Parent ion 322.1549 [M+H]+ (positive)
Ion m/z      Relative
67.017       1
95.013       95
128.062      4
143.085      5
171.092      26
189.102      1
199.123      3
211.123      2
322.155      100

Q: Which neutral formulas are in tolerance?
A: C19H19N3O2 (-0.3 ppm), C10H21FN7O2P (-0.7 ppm), C12H16FN9O (+4.5 ppm), C8H22ClF2N7O2 (-4.8 ppm); 17 CHNOPSFCl formulas within 5 ppm
Q: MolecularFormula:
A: C19H19N3O2
Q: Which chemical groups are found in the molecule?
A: amide; benzene ring; furan; pyrazole
Q: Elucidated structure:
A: Cc1cccc(-c2cc3n(n2)CCCN(C(=O)c2ccoc2)C3)c1
Q: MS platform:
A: Orbitrap ID-X
Q: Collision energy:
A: NCE 20/45/60 merged
